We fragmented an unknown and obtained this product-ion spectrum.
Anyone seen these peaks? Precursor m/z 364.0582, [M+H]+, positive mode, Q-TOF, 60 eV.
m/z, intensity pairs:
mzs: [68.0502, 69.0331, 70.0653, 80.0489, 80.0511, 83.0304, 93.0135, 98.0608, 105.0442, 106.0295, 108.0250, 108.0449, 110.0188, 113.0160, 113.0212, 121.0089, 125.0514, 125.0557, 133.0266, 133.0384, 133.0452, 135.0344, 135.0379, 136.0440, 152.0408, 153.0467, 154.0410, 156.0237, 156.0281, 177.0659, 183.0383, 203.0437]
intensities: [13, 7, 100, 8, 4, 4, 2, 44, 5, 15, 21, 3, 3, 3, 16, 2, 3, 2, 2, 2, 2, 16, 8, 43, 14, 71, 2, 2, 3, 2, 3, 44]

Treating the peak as [M+H]+ leaves a neutral of 364.0582 - 1.0073 = 363.0509 Da.
137 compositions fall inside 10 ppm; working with C13H12F3N3O4S (+2.4 ppm; RDBE 8).
The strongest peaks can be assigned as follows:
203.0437 C8H6F3N2O+, loss of C5H7NO3S
136.0440 C4H10NO2S+, loss of C9H3F3N2O2
135.0344 C7H4FN2+, loss of C6H9F2NO4S
70.0653 C4H8N+, loss of C9H5F3N2O4S
68.0502 C4H6N+, loss of C9H7F3N2O4S
The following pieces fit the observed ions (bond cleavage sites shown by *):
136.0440 *C1CCN(C)S1(=O)=O
Match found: C13H12F3N3O4S / CN1CCC(c2nc(-c3cc(OC(F)F)ccc3F)no2)S1(=O)=O
FYI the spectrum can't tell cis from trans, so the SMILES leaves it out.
